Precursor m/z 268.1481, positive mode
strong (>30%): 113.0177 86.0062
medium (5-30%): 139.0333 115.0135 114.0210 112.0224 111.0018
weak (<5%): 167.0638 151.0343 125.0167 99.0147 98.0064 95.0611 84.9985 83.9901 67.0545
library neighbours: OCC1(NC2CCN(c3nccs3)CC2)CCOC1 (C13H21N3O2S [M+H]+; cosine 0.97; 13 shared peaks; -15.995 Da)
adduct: [M+H]+
candidate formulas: C13H21N3OS (+1.1 ppm), C11H26NO2PS (-5.1 ppm), C12H26ClNOS (-5.8 ppm), C14H22NO2P (+7.5 ppm), C13H18FN3O2 (+9.4 ppm); 14 CHNOPSFCl formulas within 10 ppm
formula: C13H21N3OS
groups: alcohol, secondary amine, piperidine, thiazole
smiles: OCC1(CNC2CCN(c3nccs3)CC2)CC1
instrument: Bruker timsTOF Pro 2
collision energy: 60 eV
ccs: 157.9
